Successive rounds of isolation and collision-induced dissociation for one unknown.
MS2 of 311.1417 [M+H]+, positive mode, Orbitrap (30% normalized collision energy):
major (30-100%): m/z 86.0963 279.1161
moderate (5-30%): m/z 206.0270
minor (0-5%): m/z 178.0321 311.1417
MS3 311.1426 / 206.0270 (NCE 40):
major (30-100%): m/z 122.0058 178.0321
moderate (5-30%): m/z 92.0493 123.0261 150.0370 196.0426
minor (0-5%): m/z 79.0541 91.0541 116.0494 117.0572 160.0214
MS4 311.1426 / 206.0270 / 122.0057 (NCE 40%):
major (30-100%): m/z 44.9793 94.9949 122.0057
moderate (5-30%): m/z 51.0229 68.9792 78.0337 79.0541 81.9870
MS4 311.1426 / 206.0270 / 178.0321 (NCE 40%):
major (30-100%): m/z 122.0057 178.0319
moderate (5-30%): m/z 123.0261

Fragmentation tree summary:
C15H23N2O3S+, minus C5H15NO gives C10H8NO2S+, minus C4H4O2 gives C6H4NS+
C15H23N2O3S+, minus C5H15NO gives C10H8NO2S+, minus CO gives C9H8NOS+
{"formula": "C15H22N2O3S", "smiles": "c12sc(NC(=O)CN(CC)CC)c(C(=O)OC)c1CCC2"}
